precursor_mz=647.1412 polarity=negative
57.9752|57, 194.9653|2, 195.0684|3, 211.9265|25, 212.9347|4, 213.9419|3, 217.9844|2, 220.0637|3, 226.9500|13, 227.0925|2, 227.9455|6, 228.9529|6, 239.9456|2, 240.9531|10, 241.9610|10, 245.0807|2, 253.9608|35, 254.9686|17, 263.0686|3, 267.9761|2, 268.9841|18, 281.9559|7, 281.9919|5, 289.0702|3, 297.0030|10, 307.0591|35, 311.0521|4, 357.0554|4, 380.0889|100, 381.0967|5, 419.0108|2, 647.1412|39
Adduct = [M-H]-
Candidate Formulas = C26H33F5O9S2 (-0.2 ppm), C27H33Cl2F3N6OS2 (-0.3 ppm), C31H24F3N6O5P (-2.0 ppm), C29H34Cl2N6O3S2 (-4.0 ppm), C20H37ClO21 (-4.8 ppm); 623 CHNOPSFCl formulas within 5 ppm
Formula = C29H34Cl2N6O3S2
Smiles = O=C(Nc1nc(-c2cc(Cl)cs2)c(N2CCN(C3CCCCC3)CC2)s1)c1cnc(N2CCC(C(=O)O)CC2)c(Cl)c1
Name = Avatrombopag
Instrument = Orbitrap ID-X
Collision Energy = merged NCE 20/45/60
